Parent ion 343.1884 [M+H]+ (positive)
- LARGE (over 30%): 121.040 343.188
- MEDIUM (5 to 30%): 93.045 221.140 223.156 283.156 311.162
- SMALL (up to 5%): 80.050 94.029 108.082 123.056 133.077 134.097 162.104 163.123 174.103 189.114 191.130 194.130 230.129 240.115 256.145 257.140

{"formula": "C17H22N6O2", "fragments": "311.162 C16H19N6O+; 223.156 C11H19N4O+; 221.140 C11H17N4O+; 162.104 C9H12N3+; 121.040 C6H5N2O+; 93.045 C5H5N2+", "neutral_losses": "CH4O (methanol) to 311.162", "groups": "amide, methoxy, pyrrolidine, pyrimidine", "smiles": "COCc1n[nH]c(C2CN(C(=O)c3cncnc3C)CC2C2CC2)n1", "instrument": "Bruker timsTOF Pro 2", "collision_energy": "stepped 20/40/60 eV", "ccs": "183.0"}
